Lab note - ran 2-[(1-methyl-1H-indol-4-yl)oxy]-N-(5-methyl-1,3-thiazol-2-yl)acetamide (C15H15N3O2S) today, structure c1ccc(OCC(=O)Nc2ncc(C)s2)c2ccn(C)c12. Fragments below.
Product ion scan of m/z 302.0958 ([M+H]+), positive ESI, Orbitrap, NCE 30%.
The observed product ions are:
<masses>62.0184 114.0245 115.0323 127.0323 155.0272 156.0350 160.0756 188.0706</masses>
<heights>17 22 100 22 27 12 36 27</heights>
